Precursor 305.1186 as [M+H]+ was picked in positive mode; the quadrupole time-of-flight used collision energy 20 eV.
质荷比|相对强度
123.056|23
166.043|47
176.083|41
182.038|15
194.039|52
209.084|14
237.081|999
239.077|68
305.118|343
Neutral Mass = 304.1106
Precursor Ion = C13H17N6OS+
Fragments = 237.081 C10H13N4OS+, 194.039 C8H8N3OS+, 166.043 C7H8N3S+
Formula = C13H16N6OS
Rdbe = 9
Groups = secondary amine, pyrazole, pyrimidine
Name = 2-ethyl-7-({[2-(1H-pyrazol-1-yl)ethyl]amino}methyl)-5H-[1,3,4]thiadiazolo[3,2-a]pyrimidin-5-one
Smiles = CCc1nn2c(=O)cc(CNCCn3cccn3)nc2s1
